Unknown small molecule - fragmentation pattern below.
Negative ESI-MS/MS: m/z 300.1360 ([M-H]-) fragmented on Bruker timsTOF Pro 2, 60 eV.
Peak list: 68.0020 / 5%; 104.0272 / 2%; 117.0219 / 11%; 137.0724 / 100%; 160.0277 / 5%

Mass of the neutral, [M-H]- basis: 300.1360 + 1.0073 = 301.1433 Da
10 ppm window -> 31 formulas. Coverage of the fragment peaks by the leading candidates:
C16H19N3O3 +2.1 ppm, 100%
C14H24NO4P -3.4 ppm, 100%
C11H20ClN7O +4.9 ppm, 100%
C10H20N7O2P +5.5 ppm, 100%
C9H16FN9O2 +7.2 ppm, 100%
Result: C16H19N3O3 (+2.1 ppm, RDBE 9). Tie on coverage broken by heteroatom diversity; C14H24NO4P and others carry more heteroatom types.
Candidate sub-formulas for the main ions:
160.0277 C8H4N2O2-, loss of C8H14NO
68.0020 C2N2O-, loss of C14H18NO2
Result: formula C16H19N3O3, SMILES o1c(NC(=O)C2CCCC2)nnc1-c1ccc(OCC)cc1
